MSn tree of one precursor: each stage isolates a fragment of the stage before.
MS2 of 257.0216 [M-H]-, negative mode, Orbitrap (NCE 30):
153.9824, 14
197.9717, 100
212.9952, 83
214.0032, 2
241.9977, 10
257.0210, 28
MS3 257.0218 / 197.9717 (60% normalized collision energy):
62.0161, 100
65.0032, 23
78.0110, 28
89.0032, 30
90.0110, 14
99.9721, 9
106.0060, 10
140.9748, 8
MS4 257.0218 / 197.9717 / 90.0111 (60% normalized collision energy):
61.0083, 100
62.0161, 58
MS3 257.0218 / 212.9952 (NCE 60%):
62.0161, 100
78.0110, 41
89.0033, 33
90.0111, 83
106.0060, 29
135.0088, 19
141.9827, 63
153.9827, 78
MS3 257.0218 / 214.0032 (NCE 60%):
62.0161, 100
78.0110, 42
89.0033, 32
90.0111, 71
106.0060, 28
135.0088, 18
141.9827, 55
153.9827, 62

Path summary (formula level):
C11H10ClO5-, minus C3H7O gives C8H3ClO4-, minus C2HClO3 gives C6H2O-
C11H10ClO5-, minus C2H4O gives C9H6ClO4-
C11H10ClO5-, minus C2H3O gives C9H7ClO4-
{"formula": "C11H11ClO5", "class": "Organoheterocyclic compounds > Benzopyrans > 2-benzopyrans", "name": "4-hydroxy-6-methoxy-7-chloromellein", "smiles": "COc1cc2c(c(O)c1Cl)C(=O)OC(C)C2O"}
